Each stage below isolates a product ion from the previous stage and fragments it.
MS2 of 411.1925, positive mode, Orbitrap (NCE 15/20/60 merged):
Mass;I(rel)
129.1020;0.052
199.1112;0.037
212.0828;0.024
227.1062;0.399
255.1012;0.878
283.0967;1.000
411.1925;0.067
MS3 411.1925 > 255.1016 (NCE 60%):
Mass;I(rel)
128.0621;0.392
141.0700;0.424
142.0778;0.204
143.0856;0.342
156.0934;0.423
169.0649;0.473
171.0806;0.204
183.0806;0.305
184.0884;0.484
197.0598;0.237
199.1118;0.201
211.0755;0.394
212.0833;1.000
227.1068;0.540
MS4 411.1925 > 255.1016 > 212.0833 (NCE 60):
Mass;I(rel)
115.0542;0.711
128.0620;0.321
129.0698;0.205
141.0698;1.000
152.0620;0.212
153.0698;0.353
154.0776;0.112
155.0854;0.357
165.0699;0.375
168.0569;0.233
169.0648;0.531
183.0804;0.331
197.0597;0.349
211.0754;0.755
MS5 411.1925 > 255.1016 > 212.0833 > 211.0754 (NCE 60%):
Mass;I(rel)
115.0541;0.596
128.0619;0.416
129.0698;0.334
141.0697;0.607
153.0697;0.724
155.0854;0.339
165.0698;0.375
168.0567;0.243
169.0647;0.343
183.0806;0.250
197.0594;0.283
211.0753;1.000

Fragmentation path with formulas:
C23H27N2O5+ -(C7H12N2O2)-> C16H15O3+ -(C2H3O)-> C14H12O2+ -(H)-> C14H11O2+
{"adduct": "[M+H]+", "formula": "C23H26N2O5", "class": "Coumarins and derivatives / Furanocoumarins", "smiles": "Cc1oc2c(C)c3oc(=O)c(CC(=O)N4CCC(C(N)=O)CC4)c(C)c3cc2c1C"}
